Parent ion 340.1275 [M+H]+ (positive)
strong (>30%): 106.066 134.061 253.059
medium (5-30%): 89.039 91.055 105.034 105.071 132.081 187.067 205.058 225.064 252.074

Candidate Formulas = C16H16F3N3O2 (+2.2 ppm), C10H18FN5O7 (+3.5 ppm), C13H23ClFN3O2S (+5.5 ppm), C15H24ClF2NOS (-9.7 ppm); 64 CHNOPSFCl formulas within 10 ppm
Formula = C16H16F3N3O2
Fragments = 253.059 C12H8F3N2O+, 252.074 C12H9F3N3+, 225.064 C11H8F3N2+, 134.061 C8H8NO+, 106.066 C7H8N+, 105.034 C7H5O+, 91.055 C7H7+, 89.039 C7H5+
Diagnostic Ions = 105.034 = benzoyl, 91.055 = benzyl/tropylium
Rdbe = 9
Name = N-[(1r,3r)-3-hydroxycyclobutyl]-4-{[3-(trifluoromethyl)-1H-pyrazol-1-yl]methyl}benzamide
Smiles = N(C(=O)c1ccc(Cn2ccc(C(F)(F)F)n2)cc1)C1CC(O)C1
Instrument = Bruker timsTOF Pro 2
Collision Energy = 40 eV
Ccs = 187.4
